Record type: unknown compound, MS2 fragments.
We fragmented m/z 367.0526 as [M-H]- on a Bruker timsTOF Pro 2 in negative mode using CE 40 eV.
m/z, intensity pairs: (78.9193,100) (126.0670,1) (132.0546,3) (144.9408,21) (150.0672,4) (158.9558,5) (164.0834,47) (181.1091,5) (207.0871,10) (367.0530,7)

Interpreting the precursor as [M-H]- gives M = 367.0526 + 1.0073, i.e. 368.0599 Da.
Elemental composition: C13H17BrN6O2, +0.7 ppm, RDBE 8.
My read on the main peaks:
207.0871 C9H11N4O2-, loss of C4H5BrN2
181.1091 C8H13N4O-, loss of C5H3BrN2O
164.0834 C8H10N3O-, loss of C5H6BrN3O
158.9558 C4H4BrN2-, loss of C9H12N4O2
150.0672 C7H8N3O-, loss of C6H8BrN3O
144.9408 C3H2BrN2-, loss of C10H14N4O2
78.9193 Br-, loss of C13H16N6O2; bromide
This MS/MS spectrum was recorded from COCc1nc2n(n1)CC(NC(=O)Cn1cc(Br)cn1)CC2, which has the formula C13H17BrN6O2.
